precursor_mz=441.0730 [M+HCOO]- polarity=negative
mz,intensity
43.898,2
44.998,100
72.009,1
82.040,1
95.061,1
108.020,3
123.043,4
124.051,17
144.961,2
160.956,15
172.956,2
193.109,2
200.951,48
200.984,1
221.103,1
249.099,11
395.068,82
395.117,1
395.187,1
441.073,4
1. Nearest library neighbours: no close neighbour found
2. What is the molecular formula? C17H18Cl2N4O3
3. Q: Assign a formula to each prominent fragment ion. 395.068 C17H17Cl2N4O3-; 249.099 C11H13N4O3-; 200.951 C8H3Cl2O2-; 160.956 C6H3Cl2O-; 124.051 C5H6N3O-
4. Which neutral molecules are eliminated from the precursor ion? CH2O2 (formic acid from the adduct) to 395.068
5. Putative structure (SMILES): CC(=O)Nc1cnn(C2CCN(C(=O)COc3ccc(Cl)cc3Cl)C2)c1
6. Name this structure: N-(1-{1-[2-(2,4-dichlorophenoxy)acetyl]pyrrolidin-3-yl}-1H-pyrazol-4-yl)acetamide
7. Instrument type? Orbitrap ID-X, MSn scans merged into one pseudo-MS2
8. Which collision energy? NCE 15/20/40/60 merged
